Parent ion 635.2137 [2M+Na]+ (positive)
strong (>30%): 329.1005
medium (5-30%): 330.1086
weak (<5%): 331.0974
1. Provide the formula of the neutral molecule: C17H14N4O2
2. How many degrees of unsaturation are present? 13
3. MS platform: Bruker timsTOF Pro 2
4. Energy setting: 20 eV
5. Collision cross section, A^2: 267.9
